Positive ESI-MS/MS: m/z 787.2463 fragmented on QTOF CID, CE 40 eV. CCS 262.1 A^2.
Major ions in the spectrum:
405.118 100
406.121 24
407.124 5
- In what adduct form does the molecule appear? [2M+Na]+
- Neutral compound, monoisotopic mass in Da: 382.1277
- Molecular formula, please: C19H18N4O5
- DBE: 13
